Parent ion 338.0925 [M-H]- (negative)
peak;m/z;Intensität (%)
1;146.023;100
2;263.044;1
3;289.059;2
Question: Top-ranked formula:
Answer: C16H13F4N3O
Question: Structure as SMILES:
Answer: O=C(Nc1ccc2c(c1F)CCNC2)c1cccnc1C(F)(F)F
Question: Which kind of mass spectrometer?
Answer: Bruker timsTOF Pro 2
Question: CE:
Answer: 40 eV
Question: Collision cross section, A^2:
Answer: 175.9
